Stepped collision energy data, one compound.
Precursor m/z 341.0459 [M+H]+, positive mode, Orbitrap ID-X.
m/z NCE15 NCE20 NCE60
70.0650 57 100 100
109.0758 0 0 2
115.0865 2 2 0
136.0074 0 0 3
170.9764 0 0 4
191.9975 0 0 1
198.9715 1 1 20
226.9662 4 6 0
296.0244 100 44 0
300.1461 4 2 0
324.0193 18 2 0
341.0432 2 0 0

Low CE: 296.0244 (C14H12Cl2NO2+) most intense. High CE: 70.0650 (C4H8N+) most intense.
Composition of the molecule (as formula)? C15H14Cl2N2O3. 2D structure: o1cc(CC(=O)N2CCCC2C(N)=O)c2ccc(Cl)c(Cl)c12.
